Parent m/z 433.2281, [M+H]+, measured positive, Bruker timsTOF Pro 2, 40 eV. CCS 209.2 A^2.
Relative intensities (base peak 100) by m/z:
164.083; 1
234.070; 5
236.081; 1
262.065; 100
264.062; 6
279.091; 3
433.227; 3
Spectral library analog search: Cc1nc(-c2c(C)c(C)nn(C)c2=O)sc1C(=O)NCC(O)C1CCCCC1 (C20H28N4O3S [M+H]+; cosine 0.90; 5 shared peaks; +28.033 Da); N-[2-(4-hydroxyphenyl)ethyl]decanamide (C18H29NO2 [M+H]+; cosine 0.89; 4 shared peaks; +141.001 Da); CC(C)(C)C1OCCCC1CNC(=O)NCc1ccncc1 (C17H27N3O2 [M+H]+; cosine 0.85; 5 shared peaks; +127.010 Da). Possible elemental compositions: C22H30ClFN6 (+0.9 ppm), C22H32N4O3S (+3.0 ppm), C19H30F2N4O5 (+5.5 ppm); 120 CHNOPSFCl formulas within 10 ppm. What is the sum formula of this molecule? C22H32N4O3S. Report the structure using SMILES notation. Cc1nc(-c2c(C)c(C)nn(C)c2=O)sc1C(=O)NCC1CCCOC1C(C)(C)C.
